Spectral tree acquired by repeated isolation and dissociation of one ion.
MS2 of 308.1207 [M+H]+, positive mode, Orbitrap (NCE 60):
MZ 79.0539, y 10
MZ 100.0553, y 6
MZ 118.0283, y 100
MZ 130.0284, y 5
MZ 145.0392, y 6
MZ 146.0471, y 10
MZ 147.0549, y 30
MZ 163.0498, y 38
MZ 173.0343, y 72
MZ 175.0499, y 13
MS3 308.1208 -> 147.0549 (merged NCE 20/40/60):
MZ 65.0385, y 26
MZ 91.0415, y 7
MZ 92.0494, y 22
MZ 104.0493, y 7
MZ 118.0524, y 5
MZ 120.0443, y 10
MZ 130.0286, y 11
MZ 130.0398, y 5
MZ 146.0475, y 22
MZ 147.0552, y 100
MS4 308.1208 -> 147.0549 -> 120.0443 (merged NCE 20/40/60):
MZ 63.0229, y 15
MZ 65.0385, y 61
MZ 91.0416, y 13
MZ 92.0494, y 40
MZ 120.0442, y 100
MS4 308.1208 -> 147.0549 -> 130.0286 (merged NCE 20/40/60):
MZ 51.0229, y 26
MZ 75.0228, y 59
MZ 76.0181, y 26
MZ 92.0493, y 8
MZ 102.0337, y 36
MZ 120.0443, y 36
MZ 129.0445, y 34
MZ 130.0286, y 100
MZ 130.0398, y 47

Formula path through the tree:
C15H16F2N3O2+ -(C7H9F2NO)-> C8H7N2O+ -(CHN)-> C7H6NO+
C15H16F2N3O2+ -(C7H9F2NO)-> C8H7N2O+ -(H3N)-> C8H4NO+
{"formula": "C15H15F2N3O2", "smiles": "O=C(c1ccc2c(=O)[nH]cnc2c1)N1CCC(C(F)F)CC1"}
